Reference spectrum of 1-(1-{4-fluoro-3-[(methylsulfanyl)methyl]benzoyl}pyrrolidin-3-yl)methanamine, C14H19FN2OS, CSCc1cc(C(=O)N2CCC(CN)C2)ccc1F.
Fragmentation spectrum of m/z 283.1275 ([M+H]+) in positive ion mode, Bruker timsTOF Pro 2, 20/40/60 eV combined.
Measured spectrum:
faint (≤ 5 %): 235.124 [C13H16FN2O+]
moderate (5–30 %): 107.029 [C7H4F+],137.039 [C8H6FO+],185.025
intense (> 30 %): 183.028 [C9H8FOS+],108.037 [C7H5F+],136.032 [C8H5FO+],283.128 [C14H20FN2OS+]
CCS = 170.8
